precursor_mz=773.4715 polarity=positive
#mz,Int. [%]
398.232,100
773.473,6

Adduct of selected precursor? [2M+Na]+. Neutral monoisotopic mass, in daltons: 375.2410. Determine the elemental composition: C22H33NO4. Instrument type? Bruker timsTOF Pro 2. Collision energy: 20/40/60 eV combined. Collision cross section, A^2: 277.1.
